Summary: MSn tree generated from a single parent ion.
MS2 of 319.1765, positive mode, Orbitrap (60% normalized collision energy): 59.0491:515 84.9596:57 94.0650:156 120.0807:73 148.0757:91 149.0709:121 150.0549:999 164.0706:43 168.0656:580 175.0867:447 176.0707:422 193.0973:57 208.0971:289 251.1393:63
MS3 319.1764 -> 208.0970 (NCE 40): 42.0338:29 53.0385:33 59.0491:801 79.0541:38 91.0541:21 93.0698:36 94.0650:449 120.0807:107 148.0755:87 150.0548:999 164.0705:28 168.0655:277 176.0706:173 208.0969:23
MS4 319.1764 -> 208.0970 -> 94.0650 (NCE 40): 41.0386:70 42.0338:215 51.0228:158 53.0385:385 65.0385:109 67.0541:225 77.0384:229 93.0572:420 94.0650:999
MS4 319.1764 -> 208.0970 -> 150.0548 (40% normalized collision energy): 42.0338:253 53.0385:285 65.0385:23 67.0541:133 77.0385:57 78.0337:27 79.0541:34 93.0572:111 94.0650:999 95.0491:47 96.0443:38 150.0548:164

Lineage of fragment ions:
C16H23N4O3+ -(C5H9N3)-> C11H14NO3+ -(C5H6O3)-> C6H8N+
C16H23N4O3+ -(C5H9N3)-> C11H14NO3+ -(C3H6O)-> C8H8NO2+
1. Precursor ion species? [M+H]+
2. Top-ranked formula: C16H22N4O3
3. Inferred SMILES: COCCn1c(C)cc(C)c(C(=O)NCCn2cccn2)c1=O
